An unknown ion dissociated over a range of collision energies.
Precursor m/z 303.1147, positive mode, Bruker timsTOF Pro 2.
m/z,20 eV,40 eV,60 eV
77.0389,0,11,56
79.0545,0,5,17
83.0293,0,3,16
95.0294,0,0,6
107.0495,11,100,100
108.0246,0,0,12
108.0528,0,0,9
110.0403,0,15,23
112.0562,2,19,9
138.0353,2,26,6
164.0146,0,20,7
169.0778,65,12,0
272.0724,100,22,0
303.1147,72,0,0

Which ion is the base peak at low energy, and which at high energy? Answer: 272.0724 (C15H11FNO3+) and 107.0495 (C7H7O+), respectively.
{"adduct": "[M+H]+", "fragments": "272.0724 C15H11FNO3+; 169.0778 C8H10FN2O+; 164.0146 C8H3FNO2+; 138.0353 C7H5FNO+; 112.0562 C6H7FN+; 110.0403 C6H5FN+; 108.0246 C6H3FN+; 107.0495 C7H7O+", "formula": "C16H15FN2O3", "smiles": "CNC(=O)c1cc(NC(=O)Cc2cccc(O)c2)ccc1F"}
